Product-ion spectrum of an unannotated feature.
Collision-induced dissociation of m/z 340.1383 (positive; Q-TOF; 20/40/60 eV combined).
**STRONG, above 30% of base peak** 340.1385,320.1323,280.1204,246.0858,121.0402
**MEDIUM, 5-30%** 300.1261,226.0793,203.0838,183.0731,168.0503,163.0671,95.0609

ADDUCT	[M+H]+
FRAGMENTS	320.1323 C15H16F2N5O+; 280.1204 C15H14N5O+; 246.0858 C10H11F3N3O+; 226.0793 C10H10F2N3O+; 121.0402 C6H5N2O+
FORMULA	C15H16F3N5O
RDBE	9
SMILES	O=C(NCC1CCc2nc(C(F)(F)F)cn2C1)Nc1cccnc1
